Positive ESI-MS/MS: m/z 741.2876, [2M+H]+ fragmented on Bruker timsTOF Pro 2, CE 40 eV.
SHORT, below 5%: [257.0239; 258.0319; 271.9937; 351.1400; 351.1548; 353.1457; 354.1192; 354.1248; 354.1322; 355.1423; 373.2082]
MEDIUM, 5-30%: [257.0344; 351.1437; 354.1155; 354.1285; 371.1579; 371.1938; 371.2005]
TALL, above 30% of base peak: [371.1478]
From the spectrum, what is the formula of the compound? C17H18F4N4O.
